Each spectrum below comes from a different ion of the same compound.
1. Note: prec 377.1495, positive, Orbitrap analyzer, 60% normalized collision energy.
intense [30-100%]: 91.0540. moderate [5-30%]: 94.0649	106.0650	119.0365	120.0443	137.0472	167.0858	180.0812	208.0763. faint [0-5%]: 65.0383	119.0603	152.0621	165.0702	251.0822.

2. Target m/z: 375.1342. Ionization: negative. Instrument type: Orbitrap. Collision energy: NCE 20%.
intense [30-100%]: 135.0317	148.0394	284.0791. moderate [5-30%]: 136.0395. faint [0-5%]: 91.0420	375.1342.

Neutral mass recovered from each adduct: 376.1422 from 377.1495 as [M+H]+, 376.1415 from 375.1342 as [M-H]-.
formula: C22H20N2O4
fragments: from the [M+H]+ precursor, 167.0858 C13H11+; 137.0472 C7H7NO2+; 119.0365 C7H5NO+; 106.0650 C7H8N+; 91.0540 C7H7+
smiles: c1ccc(C=NNc2ccccc2C(=O)O)c(OCc2ccccc2)c1OC
